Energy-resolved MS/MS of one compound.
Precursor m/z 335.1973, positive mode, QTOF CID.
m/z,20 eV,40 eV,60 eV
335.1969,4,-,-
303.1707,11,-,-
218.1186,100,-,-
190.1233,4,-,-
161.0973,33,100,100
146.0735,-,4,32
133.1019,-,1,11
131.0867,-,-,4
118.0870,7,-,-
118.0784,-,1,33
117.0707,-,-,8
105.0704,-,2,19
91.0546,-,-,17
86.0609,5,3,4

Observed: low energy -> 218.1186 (C13H16NO2+) base peak; high energy -> 161.0973 (C11H13O+) base peak.
adduct	[M+H]+
fragments	303.1707 C17H23N2O3+, 218.1186 C13H16NO2+, 161.0973 C11H13O+, 146.0735 C10H10O+, 133.1019 C10H13+, 118.0784 C9H10+
formula	C18H26N2O4
smiles	COC1CN(C(=O)CNC(=O)c2ccc(C(C)(C)C)cc2)CCO1
